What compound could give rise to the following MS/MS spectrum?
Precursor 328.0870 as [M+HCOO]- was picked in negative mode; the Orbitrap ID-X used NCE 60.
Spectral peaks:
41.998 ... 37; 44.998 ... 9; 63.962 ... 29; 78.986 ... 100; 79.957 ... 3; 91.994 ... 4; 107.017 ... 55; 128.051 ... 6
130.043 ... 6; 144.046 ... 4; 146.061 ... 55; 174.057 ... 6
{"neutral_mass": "283.0878", "precursor_ion": "C14H18NO6S-", "fragments": "174.057 C10H8NO2-, 146.061 C9H8NO-, 130.043 C9H6O-, 128.051 C9H6N-, 107.017 C3H7O2S-, 78.986 CH3O2S-, 63.962 O2S-, 41.998 CNO-", "diagnostic_ions": "41.998 = cyanate", "formula": "C13H17NO4S", "rdbe": "6", "groups": "amide, alcohol, benzene ring", "smiles": "CC(C(=O)NC1c2ccccc2CC1O)S(C)(=O)=O"}
